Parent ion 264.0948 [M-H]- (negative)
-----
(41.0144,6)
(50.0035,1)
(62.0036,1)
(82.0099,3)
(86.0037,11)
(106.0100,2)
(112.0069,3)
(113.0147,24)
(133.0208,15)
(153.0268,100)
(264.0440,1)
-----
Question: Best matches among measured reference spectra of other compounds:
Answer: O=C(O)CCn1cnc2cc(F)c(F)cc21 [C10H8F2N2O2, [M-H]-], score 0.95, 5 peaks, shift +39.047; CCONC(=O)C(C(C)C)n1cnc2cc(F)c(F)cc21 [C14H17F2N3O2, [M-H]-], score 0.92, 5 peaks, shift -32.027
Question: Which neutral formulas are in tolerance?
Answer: C10H20ClN3OS (+1.9 ppm), C16H12FN3 (+2.1 ppm), C13H13F2N3O (-2.2 ppm); 9 CHNOPSFCl formulas within 5 ppm
Question: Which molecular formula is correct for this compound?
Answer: C13H13F2N3O
Question: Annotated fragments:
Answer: 153.0268 C7H3F2N2-, 133.0208 C7H2FN2-, 113.0147 C7HN2-
Question: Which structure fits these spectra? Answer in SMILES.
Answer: O=C(CCn1cnc2cc(F)c(F)cc21)NC1CC1
Question: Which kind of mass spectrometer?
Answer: Orbitrap ID-X, MSn scans merged into one pseudo-MS2
Question: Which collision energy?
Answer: stepped or merged NCE 20/30/40/60
